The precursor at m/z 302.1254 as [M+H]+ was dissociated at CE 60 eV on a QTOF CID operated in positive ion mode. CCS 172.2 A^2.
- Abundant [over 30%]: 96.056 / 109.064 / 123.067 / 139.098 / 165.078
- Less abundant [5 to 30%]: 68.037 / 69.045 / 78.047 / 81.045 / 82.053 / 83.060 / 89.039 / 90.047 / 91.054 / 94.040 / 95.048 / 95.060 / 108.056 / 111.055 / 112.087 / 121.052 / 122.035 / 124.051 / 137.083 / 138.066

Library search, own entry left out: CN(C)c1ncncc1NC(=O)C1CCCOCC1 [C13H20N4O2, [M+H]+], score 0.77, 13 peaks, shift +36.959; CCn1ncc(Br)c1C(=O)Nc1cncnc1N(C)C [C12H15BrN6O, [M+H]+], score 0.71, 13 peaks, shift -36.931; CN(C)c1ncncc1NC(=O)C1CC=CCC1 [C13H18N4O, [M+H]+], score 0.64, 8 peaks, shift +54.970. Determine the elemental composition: C14H15N5O3. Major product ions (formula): 165.078 C7H9N4O+, 139.098 C6H11N4+, 123.067 C5H7N4+. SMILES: CN(C)c1ncncc1NC(=O)Cc1ccc([N+](=O)[O-])cc1.
